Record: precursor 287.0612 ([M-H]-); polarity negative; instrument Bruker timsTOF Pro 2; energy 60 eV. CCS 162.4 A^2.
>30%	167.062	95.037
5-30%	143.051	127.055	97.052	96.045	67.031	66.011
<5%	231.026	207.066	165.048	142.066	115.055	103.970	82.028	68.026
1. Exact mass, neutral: 288.0681
2. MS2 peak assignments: 97.052 C3H5N4-; 95.037 C3H3N4-; 66.011 C2N3-
3. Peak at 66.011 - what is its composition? C2N3-
4. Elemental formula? C13H12N4O2S
5. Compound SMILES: c1ccc2cccc(S(=O)(=O)Nc3ncnn3C)c2c1
